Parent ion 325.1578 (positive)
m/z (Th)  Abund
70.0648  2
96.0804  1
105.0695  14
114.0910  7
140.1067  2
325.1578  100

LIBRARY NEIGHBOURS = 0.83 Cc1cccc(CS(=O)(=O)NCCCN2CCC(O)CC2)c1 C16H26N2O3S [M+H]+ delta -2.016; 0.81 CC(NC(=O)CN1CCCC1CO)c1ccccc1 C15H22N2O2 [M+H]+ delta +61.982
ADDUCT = [M+H]+
NEUTRAL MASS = 324.1508
CANDIDATE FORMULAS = C14H26F2N2S2 (-0.1 ppm), C16H24N2O3S (-0.7 ppm), C17H17FN6 (+2.0 ppm), C17H25O4P (+4.6 ppm); 20 CHNOPSFCl formulas within 5 ppm
FORMULA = C16H24N2O3S
PRECURSOR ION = C16H25N2O3S+
FRAGMENTS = 114.0910 C6H12NO+; 105.0695 C8H9+
GROUPS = tertiary amine, sulfonamide, benzene ring
SMILES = O=S(=O)(CCc1ccccc1)NC1CN(C2CCOCC2)C1
INSTRUMENT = Orbitrap ID-X
COLLISION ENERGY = 20% (normalized)
